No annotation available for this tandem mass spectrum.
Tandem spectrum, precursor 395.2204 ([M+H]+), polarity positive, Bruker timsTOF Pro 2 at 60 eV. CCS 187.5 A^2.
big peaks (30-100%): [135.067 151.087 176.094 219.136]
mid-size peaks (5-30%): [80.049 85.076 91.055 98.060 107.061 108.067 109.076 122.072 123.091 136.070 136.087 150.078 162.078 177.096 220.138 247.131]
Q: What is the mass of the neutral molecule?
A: 394.2117
Q: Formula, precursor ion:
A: C21H27N6O2+
Q: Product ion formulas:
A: 247.131 C11H15N6O+, 219.136 C10H15N6+, 176.094 C8H10N5+, 162.078 C7H8N5+, 151.087 C8H11N2O+, 135.067 C6H7N4+, 107.061 C6H7N2+, 91.055 C7H7+
Q: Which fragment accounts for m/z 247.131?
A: C11H15N6O+
Q: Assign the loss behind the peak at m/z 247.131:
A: C10H12O
Q: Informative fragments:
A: 91.055 = benzyl/tropylium
Q: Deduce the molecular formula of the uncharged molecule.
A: C21H26N6O2
Q: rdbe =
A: 12
Q: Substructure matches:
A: amide; alcohol; benzene ring; piperazine
Q: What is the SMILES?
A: Cc1nnc2ccc(N3CCN(C(=O)C(C)(O)CCc4ccccc4)CC3)nn12
